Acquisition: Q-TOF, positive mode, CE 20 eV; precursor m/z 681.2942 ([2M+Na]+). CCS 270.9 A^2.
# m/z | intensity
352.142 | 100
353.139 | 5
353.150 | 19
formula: C18H20FN3O2
